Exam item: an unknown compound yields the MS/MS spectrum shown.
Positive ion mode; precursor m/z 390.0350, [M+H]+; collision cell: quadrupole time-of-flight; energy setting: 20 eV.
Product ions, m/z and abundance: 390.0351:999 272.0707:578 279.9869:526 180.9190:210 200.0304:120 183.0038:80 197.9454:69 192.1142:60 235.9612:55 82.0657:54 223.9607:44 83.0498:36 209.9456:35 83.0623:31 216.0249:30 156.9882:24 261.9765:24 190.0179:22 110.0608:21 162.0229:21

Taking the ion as [M+H]+, the neutral mass is 390.0350 - 1.0073 = 389.0277 Da.
Tolerance 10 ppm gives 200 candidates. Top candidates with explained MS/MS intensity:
C13H14ClFN5O2PS -0.3 ppm, 100%
C10H17FN3O6PS2 -0.8 ppm, 100%
C11H17ClFN3O5S2 -1.3 ppm, 96%
C14H16ClN3O4S2 +1.7 ppm, 100%
C13H16N3O5PS2 +2.1 ppm, 97%
Both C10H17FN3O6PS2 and C14H16ClN3O4S2 rationalize the MS/MS pattern to the same extent, and the correct formula is C14H16ClN3O4S2 (+1.7 ppm, RDBE 8).
MS2 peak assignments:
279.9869 C9H11ClNO3S2+, loss of C5H6N2O
272.0707 C10H14N3O4S+, loss of C4H3ClS
235.9612 C7H7ClNO2S2+, loss of C7H10N2O2
223.9607 C6H7ClNO2S2+, loss of C8H10N2O2
197.9454 C4H5ClNO2S2+, loss of C10H12N2O2
192.1142 C10H14N3O+, loss of C4H3ClO3S2
180.9190 C4H2ClO2S2+, loss of C10H15N3O2
83.0498 C5H7O+, loss of C9H10ClN3O3S2
82.0657 C5H8N+, loss of C9H9ClN2O4S2
Proposed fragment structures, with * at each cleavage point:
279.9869 *C1CCC(CNS(=O)(=O)c2ccc(Cl)s2)O1
272.0707 *S(=O)(=O)NCC1CCC(c2nc(C3CC3)no2)O1
235.9612 *CC(*)CNS(=O)(=O)c1ccc(Cl)s1
223.9607 *C(*)CNS(=O)(=O)c1ccc(Cl)s1
Structure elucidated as O=S(=O)(NCC1CCC(c2nc(C3CC3)no2)O1)c1ccc(Cl)s1; its formula is C14H16ClN3O4S2.
The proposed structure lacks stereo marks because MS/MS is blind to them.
